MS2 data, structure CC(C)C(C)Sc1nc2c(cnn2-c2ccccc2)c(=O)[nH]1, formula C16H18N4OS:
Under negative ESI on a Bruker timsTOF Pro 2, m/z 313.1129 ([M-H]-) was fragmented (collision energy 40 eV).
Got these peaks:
243.034 ... 100 <C11H7N4OS->
168.057 ... 19
143.062 ... 12
211.062 ... 12 <C11H7N4O->
184.052 ... 5
141.046 ... 4
Collision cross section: 178.6
